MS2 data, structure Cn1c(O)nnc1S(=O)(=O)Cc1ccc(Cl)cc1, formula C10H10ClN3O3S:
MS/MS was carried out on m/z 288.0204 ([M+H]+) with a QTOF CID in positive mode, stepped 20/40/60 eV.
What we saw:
#M/Z RelativeIntensity label
89.0390 7.1 C7H5+
90.0467 3.5 C7H6+
99.0000 7.3
112.0500 7.7
125.0161 100.0
224.0592 74.6
